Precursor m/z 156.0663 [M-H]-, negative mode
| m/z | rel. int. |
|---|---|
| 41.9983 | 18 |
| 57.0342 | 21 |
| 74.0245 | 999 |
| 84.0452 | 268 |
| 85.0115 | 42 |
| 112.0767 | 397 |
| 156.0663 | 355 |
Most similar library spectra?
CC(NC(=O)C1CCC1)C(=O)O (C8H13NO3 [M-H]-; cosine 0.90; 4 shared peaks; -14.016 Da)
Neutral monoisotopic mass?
157.0739
Formulas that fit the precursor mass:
C7H11NO3 (-2.0 ppm)
Which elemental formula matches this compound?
C7H11NO3
Major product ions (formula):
112.0767 C6H10NO-, 84.0452 C4H6NO-, 74.0245 C2H4NO2-
Which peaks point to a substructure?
74.0245 = glycinate
Notes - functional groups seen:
carboxylic acid; amide
Assigned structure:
O=C(O)CNC(=O)C1CCC1
Which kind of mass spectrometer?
Orbitrap ID-X
Collision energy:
NCE 30
